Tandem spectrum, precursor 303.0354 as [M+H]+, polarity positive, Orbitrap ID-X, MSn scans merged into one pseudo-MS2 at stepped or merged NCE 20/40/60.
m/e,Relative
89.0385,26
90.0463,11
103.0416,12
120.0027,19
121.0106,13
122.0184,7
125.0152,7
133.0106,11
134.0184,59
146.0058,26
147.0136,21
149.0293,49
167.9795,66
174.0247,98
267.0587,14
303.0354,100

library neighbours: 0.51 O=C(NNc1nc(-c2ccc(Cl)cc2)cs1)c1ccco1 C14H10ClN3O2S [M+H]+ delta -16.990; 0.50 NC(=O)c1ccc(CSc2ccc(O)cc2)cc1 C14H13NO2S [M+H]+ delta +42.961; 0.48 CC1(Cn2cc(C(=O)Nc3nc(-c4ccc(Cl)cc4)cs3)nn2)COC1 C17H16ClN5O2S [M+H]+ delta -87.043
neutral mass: 302.0281
formula: C15H11ClN2OS
precursor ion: C15H12ClN2OS+
fragments: 267.0587 C15H11N2OS+; 174.0247 C9H6N2S+; 125.0152 C7H6Cl+
diagnostic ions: 125.0152 = chlorobenzyl
class: Aniline and substituted anilines
smiles: Oc1ccc(Nc2nc(-c3ccc(Cl)cc3)cs2)cc1
name: SKI II
